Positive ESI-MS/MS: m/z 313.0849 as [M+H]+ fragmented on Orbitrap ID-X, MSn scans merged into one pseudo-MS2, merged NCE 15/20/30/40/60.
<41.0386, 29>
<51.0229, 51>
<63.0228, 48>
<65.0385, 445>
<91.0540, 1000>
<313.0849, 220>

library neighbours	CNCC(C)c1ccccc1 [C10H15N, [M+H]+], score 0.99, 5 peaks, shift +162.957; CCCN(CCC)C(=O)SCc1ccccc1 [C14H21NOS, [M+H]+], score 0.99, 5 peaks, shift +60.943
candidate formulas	C16H13ClN4O (-0.5 ppm), C9H12F4N6S (-1.3 ppm), C14H9FN6O2 (+1.7 ppm); 33 CHNOPSFCl formulas within 5 ppm
formula	C16H13ClN4O
precursor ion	C16H14ClN4O+
fragments	91.0540 C7H7+
diagnostic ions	91.0540 = benzyl/tropylium
groups	amide; benzene ring; aryl chloride
smiles	O=C(NCc1ccccc1)c1ncn(-c2ccc(Cl)cc2)n1
name	N-benzyl-1-(4-chlorophenyl)-1H-1,2,4-triazole-3-carboxamide
